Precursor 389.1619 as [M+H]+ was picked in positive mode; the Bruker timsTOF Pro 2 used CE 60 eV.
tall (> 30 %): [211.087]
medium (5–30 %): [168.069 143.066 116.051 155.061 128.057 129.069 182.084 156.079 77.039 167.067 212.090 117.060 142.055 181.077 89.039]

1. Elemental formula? C22H20N4O3
2. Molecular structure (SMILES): NC(=O)C1CN(C(=O)c2cc(C3CC3)nn2-c2ccccc2)c2ccccc2O1
3. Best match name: 4-(3-cyclopropyl-1-phenyl-1H-pyrazole-5-carbonyl)-3,4-dihydro-2H-1,4-benzoxazine-2-carboxamide
